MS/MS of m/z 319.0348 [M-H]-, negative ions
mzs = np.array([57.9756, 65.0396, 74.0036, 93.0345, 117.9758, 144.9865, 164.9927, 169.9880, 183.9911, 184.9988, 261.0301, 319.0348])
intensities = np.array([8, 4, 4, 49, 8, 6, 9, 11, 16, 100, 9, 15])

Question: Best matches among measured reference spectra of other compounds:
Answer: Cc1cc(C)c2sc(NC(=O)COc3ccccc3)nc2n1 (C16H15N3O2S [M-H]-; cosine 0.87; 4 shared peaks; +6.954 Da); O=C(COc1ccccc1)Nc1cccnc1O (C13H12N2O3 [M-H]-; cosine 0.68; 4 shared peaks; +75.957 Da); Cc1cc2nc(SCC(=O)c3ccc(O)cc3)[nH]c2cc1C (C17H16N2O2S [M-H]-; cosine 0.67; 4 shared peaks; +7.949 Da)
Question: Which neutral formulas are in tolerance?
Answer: C20H13ClS (-1.8 ppm), C15H10F2N2O2S (-3.2 ppm), C7H12ClF3N6OS (-4.1 ppm), C8H15F2N2O5PS (+4.2 ppm); 48 CHNOPSFCl formulas within 5 ppm
Question: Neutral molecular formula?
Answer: C15H10F2N2O2S
Question: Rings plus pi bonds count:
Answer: 11
Question: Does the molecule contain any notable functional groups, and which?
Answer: amide; benzene ring; thiazole; aryl fluoride
Question: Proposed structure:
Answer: O=C(COc1ccccc1)Nc1nc2c(F)cc(F)cc2s1
Question: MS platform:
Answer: Orbitrap ID-X, MSn scans merged into one pseudo-MS2
Question: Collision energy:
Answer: merged NCE 20/40/45/60
